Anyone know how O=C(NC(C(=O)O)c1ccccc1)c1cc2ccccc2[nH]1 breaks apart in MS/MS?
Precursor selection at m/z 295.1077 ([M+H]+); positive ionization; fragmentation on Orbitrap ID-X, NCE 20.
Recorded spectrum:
m/z	rel. int.	label
106.0647	451	C7H8N+
144.0440	999	C9H6NO+
206.0962	22
249.1020	88	C16H13N2O+
